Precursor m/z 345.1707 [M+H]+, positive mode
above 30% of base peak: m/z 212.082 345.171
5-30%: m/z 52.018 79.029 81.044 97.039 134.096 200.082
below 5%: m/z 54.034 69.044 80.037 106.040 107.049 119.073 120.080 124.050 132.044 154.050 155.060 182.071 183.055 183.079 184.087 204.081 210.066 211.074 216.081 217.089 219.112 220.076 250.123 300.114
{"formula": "C21H20N4O", "smiles": "CCc1cccc(C)c1Nc1c(-c2ccccc2O)nc2cnccn12", "instrument": "Orbitrap ID-X, MSn scans merged into one pseudo-MS2", "collision_energy": "stepped or merged NCE 20/40/60"}
